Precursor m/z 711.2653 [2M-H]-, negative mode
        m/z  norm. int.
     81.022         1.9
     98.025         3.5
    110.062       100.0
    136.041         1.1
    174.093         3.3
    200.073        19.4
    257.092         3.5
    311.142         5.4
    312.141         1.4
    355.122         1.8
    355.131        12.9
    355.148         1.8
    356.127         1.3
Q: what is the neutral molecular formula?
C19H20N2O5
Which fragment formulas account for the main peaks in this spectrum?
355.131 C19H19N2O5-, 200.073 C12H10NO2-, 110.062 C6H8NO-
2D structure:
c1(CC(=O)NCc2cc(C(=O)O)c(C)o2)ccc(N2CCCC2=O)cc1
Instrument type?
Bruker timsTOF Pro 2
CE:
60 eV
Collision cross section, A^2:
252.3
